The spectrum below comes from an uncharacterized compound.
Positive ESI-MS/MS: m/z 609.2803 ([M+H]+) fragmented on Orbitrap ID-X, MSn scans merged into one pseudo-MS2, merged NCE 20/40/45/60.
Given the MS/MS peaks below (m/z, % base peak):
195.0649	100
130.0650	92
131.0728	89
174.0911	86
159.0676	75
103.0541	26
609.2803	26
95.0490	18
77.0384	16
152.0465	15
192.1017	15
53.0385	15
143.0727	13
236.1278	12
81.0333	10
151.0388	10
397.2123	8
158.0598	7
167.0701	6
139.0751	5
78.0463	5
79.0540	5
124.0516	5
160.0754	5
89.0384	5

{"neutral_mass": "608.2734", "precursor_ion": "C33H41N2O9+", "fragments": "195.0649 C10H11O4+, 174.0911 C11H12NO+, 159.0676 C10H9NO+, 131.0728 C9H9N+, 130.0650 C9H8N+, 103.0541 C8H7+, 95.0490 C6H7O+, 77.0384 C6H5+", "diagnostic_ions": "130.0650 = indolylmethyl (quinolinium), 77.0384 = phenyl", "formula": "C33H40N2O9", "rdbe": "15", "class": "Alkaloids and derivatives > Yohimbine alkaloids", "groups": "ester, methoxy, tertiary amine, benzene ring, indole, piperidine", "smiles": "COC(=O)C1C2CC3c4[nH]c5cc(OC)ccc5c4CCN3CC2CC(OC(=O)c2cc(OC)c(OC)c(OC)c2)C1OC", "name": "reserpine", "reported_from": "Rauvolfia serpentina, Rauvolfia verticillata, Alstonia constricta, Vinca minor, among others"}
